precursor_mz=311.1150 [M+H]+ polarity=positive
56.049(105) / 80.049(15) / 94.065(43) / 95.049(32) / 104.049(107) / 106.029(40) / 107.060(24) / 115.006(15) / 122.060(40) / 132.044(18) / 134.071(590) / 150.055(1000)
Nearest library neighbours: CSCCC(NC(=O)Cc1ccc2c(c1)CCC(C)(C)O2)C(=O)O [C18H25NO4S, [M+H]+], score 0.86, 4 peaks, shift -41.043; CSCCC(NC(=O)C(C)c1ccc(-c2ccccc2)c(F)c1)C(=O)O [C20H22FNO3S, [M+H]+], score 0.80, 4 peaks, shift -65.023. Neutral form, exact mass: 310.1066. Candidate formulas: C13H21ClF2N2S (-1.5 ppm), C9H19F4N2O3P (+2.5 ppm), C16H14N4O3 (+3.7 ppm); 22 CHNOPSFCl formulas within 5 ppm. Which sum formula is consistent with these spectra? C16H14N4O3. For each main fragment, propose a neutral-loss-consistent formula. 150.055 C8H8NO2+; 134.071 C7H8N3+; 122.060 C7H8NO+; 104.049 C7H6N+; 94.065 C6H8N+. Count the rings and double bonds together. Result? 12. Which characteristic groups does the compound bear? amide; benzene ring; imidazole. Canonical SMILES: c1(C(=O)Nc2ccc3c(c2)OCCO3)ccc2nc(C)cn2n1. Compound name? N-(2,3-dihydro-1,4-benzodioxin-6-yl)-2-methylimidazo[1,2-b]pyridazine-6-carboxamide. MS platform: Orbitrap ID-X. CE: NCE 60.
